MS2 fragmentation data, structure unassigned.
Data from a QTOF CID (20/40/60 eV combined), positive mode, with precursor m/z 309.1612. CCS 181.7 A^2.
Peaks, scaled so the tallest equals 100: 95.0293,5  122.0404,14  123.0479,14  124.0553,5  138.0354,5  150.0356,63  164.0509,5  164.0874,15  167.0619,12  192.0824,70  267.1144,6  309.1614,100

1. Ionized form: [M+H]+
2. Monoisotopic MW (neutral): 308.1536
3. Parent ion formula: C16H22FN2O3+
4. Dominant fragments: 267.1144 C13H16FN2O3+; 192.0824 C11H11FNO+; 167.0619 C8H8FN2O+; 164.0874 C10H11FN+; 150.0356 C8H5FNO+; 123.0479 C7H6FN+; 122.0404 C7H5FN+; 95.0293 C6H4F+
5. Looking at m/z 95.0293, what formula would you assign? C6H4F+
6. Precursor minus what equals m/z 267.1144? C3H6
7. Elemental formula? C16H21FN2O3
8. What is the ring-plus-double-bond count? 7
9. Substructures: ester, amide, methoxy, aniline nitrogen, benzene ring, pyrrolidine, aryl fluoride
10. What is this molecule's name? methyl 3-{[3-fluoro-4-(pyrrolidin-1-yl)phenyl]formamido}butanoate
11. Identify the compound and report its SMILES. COC(=O)CC(C)NC(=O)c1ccc(N2CCCC2)c(F)c1
